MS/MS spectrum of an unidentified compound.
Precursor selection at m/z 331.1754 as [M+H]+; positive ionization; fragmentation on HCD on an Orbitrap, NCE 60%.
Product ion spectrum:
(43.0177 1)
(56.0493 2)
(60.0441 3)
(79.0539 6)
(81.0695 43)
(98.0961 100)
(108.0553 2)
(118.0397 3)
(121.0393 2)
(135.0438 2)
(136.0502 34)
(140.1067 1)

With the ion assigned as [M+H]+, the free molecule has mass 331.1754 - 1.0073 = 330.1681.
Mass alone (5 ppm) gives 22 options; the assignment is C17H22N4O3, error -3.2 ppm, RDBE 9.
Key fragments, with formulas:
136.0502 C6H6N3O+, loss of C11H17NO2
98.0961 C6H12N+, loss of C11H11N3O3
81.0695 C6H9+, loss of C11H14N4O3
79.0539 C6H7+, loss of C11H16N4O3
60.0441 C2H6NO+, loss of C15H17N3O2
These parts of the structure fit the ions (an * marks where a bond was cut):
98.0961 *NC(*)C1CCCC1
81.0695 *C(*)C1CCCC1
79.0539 *C(*)C1CCCC1
60.0441 *NC(C)=O
Confirmed: CCOc1ncccc1-c1noc(C(NC(C)=O)C2CCCC2)n1 (C17H22N4O3).
